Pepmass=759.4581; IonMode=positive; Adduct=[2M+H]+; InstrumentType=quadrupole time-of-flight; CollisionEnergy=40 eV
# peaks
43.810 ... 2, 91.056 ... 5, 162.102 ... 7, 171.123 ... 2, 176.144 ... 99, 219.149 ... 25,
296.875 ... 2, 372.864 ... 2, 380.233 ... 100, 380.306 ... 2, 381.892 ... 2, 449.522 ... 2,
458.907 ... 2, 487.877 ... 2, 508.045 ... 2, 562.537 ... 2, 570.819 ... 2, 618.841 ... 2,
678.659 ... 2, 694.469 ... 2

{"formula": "C23H29N3O2", "fragments": "380.233 C23H30N3O2+; 219.149 C13H19N2O+; 176.144 C12H18N+; 162.102 C9H12N3+; 91.056 C7H7+", "smiles": "CC(=O)Nc1cccc(C(C)NC(=O)N2CCC(Cc3ccccc3)CC2)c1", "name": "4-benzyl-N-[1-(3-acetamidophenyl)ethyl]piperidine-1-carboxamide"}
